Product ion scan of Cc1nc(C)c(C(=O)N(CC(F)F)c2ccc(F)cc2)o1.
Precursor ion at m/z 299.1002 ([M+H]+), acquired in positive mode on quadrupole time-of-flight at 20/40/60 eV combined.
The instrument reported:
- Large (>30%): 299.101
- Medium (5-30%): 122.041; 148.056
- Small (<5%): 95.030; 97.052; 124.056; 127.036; 135.048; 147.048; 149.052; 161.064; 168.063; 175.043; 192.069; 206.086; 212.069
Collision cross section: 164.0
